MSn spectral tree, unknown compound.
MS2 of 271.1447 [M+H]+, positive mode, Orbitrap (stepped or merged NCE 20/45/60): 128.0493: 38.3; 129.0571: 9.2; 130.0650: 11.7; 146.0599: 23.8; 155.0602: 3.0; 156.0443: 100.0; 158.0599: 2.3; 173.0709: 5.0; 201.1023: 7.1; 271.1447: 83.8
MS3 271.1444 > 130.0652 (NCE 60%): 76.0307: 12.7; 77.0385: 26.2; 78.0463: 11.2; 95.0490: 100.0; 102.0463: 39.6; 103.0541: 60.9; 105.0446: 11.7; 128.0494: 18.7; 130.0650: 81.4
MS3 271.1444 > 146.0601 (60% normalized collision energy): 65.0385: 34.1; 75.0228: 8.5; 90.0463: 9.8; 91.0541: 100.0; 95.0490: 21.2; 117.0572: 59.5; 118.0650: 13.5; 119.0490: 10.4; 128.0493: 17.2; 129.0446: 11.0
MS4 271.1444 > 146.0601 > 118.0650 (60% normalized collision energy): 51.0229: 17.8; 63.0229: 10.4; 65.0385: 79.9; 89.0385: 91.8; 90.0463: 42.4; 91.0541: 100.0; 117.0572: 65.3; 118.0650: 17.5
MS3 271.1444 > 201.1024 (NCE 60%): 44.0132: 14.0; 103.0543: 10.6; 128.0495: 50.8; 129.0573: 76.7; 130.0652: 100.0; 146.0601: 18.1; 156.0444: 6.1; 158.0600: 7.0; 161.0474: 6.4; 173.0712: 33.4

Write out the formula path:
C16H19N2O2+ -(C7H11NO2)-> C9H8N+
C16H19N2O2+ -(C4H6O)-> C12H13N2O+
Formula: C16H18N2O2
Smiles: CCN(C(=O)c1ccc2cccnc2c1)C1CCOC1
